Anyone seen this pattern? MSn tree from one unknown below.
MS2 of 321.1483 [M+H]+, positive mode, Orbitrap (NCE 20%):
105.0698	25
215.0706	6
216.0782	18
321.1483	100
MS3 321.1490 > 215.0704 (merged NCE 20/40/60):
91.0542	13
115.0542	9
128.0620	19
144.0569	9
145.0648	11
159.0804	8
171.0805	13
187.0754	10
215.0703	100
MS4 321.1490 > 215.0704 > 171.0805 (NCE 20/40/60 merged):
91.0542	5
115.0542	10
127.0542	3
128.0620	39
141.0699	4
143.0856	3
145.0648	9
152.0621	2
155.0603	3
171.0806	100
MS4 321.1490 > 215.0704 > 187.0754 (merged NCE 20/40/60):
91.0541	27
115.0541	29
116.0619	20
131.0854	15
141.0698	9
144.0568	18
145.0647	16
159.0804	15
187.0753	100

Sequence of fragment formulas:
C21H21O3+ -(C8H10)-> C13H11O3+ -(CO2)-> C12H11O+
C21H21O3+ -(C8H10)-> C13H11O3+ -(CO)-> C12H11O2+
formula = C21H20O3
smiles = Cc1cccc(COc2cc(C)cc3oc(=O)c4c(c23)CCC4)c1
